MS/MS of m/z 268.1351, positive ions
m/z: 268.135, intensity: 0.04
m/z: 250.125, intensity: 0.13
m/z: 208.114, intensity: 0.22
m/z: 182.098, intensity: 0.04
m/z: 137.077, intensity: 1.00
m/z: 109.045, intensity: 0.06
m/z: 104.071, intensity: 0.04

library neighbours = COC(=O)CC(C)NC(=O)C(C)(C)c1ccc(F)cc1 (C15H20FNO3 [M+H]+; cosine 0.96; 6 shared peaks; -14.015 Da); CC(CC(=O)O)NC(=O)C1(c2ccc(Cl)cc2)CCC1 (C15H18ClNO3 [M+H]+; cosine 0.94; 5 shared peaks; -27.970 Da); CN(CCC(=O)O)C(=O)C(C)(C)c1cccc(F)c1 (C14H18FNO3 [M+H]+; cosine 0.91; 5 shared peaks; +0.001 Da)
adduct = [M+H]+
candidate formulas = C9H22ClN5S (-2.3 ppm), C14H18FNO3 (+2.8 ppm), C12H15F2N5 (-6.5 ppm); 16 CHNOPSFCl formulas within 10 ppm
formula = C14H18FNO3
fragments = 250.125 C14H17FNO2+, 208.114 C12H15FNO+, 182.098 C10H13FNO+, 137.077 C9H10F+, 109.045 C7H6F+, 104.071 C4H10NO2+
neutral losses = H2O (water) to 250.125, C2H4O2 (acetic acid) to 208.114
groups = carboxylic acid; amide; benzene ring; aryl fluoride
smiles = CC(C)(C(=O)NC(C)CC(=O)O)c1cccc(F)c1
name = 3-[2-(3-fluorophenyl)-2-methylpropanamido]butanoic acid
instrument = Bruker timsTOF Pro 2
collision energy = 20 eV
ccs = 158.9
